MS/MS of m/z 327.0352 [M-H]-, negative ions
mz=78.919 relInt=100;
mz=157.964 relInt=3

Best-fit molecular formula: C13H17BrN2O3
Major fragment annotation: 78.919 Br-
Annotation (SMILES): c1c(Br)cc(C(=O)N(CC(C)C(=O)O)C2CC2)n1C
Which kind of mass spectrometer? Bruker timsTOF Pro 2
CE: 60 eV
Collision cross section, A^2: 178.3
